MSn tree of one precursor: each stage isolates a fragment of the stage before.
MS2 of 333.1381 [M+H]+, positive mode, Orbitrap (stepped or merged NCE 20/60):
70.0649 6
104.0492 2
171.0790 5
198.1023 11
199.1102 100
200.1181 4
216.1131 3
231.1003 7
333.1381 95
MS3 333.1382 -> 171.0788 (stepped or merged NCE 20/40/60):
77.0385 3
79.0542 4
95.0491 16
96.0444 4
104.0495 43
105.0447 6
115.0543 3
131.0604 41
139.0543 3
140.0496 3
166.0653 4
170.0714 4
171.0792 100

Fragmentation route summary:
C16H21N4O2S+ -(C6H12NO2S)-> C10H9N3+
Anyone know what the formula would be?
C16H20N4O2S
Compound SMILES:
O=S(=O)(c1cccc(-c2nnc3n2CCCC3)c1)N1CCCC1
